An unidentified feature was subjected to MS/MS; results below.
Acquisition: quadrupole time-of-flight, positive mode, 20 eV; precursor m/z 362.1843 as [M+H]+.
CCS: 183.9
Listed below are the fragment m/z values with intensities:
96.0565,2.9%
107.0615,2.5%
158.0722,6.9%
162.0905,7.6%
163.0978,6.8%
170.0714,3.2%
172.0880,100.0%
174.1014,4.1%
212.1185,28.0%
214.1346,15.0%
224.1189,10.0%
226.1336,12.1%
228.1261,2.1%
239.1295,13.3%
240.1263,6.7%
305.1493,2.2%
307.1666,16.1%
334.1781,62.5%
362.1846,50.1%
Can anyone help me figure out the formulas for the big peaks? 239.1295 C14H15N4+, 226.1336 C14H16N3+, 224.1189 C14H14N3+, 214.1346 C13H16N3+, 212.1185 C13H14N3+, 174.1014 C10H12N3+, 172.0880 C10H10N3+, 158.0722 C9H8N3+
Loss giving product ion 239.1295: C4H5N5
Formula: C18H19N9
Structural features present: aniline nitrogen, pyridine, pyrazole
What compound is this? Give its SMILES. CC1(C)Cc2c(cnn2-c2ccccn2)CN(c2nccn3nnnc23)C1
